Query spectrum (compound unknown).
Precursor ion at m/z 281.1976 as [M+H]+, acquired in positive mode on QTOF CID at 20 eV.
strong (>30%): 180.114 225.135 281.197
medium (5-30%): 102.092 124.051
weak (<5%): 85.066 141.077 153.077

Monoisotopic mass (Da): 280.1899
Lost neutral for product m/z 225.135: C4H8
Which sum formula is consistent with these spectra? C14H24N4O2
Give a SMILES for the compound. CCC(C)n1ncc(NC(=O)NC2CCOCC2)c1C
